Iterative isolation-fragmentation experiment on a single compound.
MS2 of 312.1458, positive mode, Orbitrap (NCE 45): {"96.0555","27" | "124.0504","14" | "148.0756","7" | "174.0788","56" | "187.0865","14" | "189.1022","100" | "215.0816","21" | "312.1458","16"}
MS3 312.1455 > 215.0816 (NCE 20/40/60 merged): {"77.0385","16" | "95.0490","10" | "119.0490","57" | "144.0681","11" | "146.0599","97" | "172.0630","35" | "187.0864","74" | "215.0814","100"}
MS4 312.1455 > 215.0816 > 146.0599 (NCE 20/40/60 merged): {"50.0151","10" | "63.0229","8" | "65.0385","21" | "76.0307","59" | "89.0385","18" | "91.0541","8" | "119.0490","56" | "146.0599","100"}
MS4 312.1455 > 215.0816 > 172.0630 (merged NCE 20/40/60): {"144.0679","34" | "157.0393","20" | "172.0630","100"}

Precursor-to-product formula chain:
C16H18N5O2+ -(C4H7N3)-> C12H11N2O2+ -(C2H3O)-> C10H8N2O+
Adduct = [M+H]+
Formula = C16H17N5O2
Smiles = C(=O)(Nc1cnn(C)c1)c1cc(-c2ccc(OC)cc2)nn1C
